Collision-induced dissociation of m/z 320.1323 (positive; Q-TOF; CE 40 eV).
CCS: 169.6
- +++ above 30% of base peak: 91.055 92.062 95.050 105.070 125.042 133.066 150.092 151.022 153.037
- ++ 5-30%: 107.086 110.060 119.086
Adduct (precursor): [M+H]+
Which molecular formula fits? C17H21NO3S
Total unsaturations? 8
Give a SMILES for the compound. C#CCNC(=O)C1(S(=O)(=O)c2cc(C)ccc2C)CCCC1
